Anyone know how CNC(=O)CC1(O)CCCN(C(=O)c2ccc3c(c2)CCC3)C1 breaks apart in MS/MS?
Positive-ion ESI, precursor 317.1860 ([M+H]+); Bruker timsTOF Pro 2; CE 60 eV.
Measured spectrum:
{"msms": {"91.055": [44, "C7H7+"], "96.081": [15, "C6H10N+"], "115.055": [100, "C9H7+"], "117.070": [100, "C9H9+"], "145.065": [69, "C10H9O+"]}}
Collision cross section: 177.5
